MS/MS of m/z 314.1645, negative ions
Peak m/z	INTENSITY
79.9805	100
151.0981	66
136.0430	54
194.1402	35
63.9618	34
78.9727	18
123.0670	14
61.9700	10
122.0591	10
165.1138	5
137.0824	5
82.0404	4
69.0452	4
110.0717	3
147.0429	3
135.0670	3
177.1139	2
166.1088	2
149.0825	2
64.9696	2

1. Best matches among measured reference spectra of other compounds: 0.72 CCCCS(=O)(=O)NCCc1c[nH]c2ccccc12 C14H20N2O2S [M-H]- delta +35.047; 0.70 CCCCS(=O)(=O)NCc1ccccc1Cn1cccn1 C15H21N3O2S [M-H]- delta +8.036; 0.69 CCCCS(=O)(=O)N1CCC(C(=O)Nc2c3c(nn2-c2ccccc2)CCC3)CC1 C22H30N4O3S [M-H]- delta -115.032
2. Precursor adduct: [M-H]-
3. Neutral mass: 315.1729
4. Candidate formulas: C8H26ClN9S (-0.8 ppm), C14H26N3O3P (+1.9 ppm), C13H25N5O2S (-3.6 ppm); 11 CHNOPSFCl formulas within 5 ppm
5. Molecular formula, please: C13H25N5O2S
6. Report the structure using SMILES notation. CCCCS(=O)(=O)NCCNc1cc(NCC)nc(C)n1
7. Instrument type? Orbitrap ID-X
8. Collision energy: 60% (normalized)
